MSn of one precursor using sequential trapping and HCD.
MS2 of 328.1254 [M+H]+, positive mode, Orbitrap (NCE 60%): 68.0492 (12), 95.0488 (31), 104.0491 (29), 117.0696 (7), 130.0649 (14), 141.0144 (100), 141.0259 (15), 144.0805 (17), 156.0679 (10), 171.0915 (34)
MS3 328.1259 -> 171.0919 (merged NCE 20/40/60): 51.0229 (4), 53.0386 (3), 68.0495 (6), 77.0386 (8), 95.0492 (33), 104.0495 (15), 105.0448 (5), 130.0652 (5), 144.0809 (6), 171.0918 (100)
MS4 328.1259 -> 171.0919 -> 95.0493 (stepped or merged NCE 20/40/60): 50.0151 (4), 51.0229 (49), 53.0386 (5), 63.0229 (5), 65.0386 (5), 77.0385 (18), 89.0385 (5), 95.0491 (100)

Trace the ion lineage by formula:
C18H16F2N3O+ -(C7H5F2NO)-> C11H11N2+
FORMULA	C18H15F2N3O
SMILES	O=C(NCCc1cnn(-c2ccccc2)c1)c1cccc(F)c1F
